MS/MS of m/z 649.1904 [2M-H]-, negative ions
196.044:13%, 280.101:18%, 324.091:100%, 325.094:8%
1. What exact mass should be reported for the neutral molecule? 325.0984
2. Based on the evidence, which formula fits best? C15H19NO5S
3. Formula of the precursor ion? C30H37N2O10S2-
4. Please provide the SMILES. O=C(O)C1(O)CCCN(S(=O)(=O)c2ccc3c(c2)CCC3)C1
5. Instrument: Bruker timsTOF Pro 2
6. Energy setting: stepped 20/40/60 eV
7. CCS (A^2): 232.5
